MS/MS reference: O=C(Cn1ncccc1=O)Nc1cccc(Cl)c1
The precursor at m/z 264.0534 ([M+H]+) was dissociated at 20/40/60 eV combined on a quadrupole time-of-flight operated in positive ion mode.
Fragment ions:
- 81.045:20 = C4H5N2+
- 109.040:100 = C5H5N2O+
- 137.035:42 = C6H5N2O2+
